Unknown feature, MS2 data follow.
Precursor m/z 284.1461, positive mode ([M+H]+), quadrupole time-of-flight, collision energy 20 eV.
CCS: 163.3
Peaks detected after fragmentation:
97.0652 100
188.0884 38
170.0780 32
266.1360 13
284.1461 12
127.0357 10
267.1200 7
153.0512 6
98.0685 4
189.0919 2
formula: C15H19F2NO2
smiles: CC1(C)CC1C(=O)NCC(O)Cc1ccc(F)cc1F
